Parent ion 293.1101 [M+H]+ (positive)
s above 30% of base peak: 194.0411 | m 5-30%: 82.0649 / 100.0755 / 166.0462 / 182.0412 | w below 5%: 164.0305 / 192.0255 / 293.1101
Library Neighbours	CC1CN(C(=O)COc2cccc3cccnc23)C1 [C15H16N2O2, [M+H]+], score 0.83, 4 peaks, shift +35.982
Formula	C15H14F2N2O2
Fragments	194.0411 C10H6F2NO+, 166.0462 C9H6F2N+, 100.0755 C5H10NO+
Smiles	O=C(c1cnc2c(F)ccc(F)c2c1)N1CCCC(O)C1
Instrument	Orbitrap ID-X
Collision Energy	NCE 45
